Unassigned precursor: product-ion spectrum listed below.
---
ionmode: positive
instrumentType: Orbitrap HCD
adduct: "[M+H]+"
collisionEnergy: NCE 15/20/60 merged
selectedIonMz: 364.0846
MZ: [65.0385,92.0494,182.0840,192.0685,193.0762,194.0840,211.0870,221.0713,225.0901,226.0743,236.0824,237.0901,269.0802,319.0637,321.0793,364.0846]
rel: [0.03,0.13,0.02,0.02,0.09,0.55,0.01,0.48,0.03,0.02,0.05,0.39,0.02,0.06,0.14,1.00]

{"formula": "C20H14ClN3O2", "smiles": "NC(=O)c1ccc2nc(-c3ccc(Oc4ccc(Cl)cc4)cc3)[nH]c2c1"}
